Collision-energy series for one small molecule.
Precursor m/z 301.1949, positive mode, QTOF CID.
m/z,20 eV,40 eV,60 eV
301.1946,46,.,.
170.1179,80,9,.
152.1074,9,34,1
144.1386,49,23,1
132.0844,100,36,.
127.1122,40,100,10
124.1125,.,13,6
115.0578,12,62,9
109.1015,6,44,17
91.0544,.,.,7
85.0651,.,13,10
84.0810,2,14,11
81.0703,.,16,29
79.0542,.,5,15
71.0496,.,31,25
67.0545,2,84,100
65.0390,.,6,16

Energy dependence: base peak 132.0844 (C6H14NS+) at low CE -> 67.0545 (C5H7+) at high CE.
adduct: [M+H]+
formula: C15H28N2O2S
smiles: CSC1CCC(NC(=O)NCCCC2CCCCO2)C1
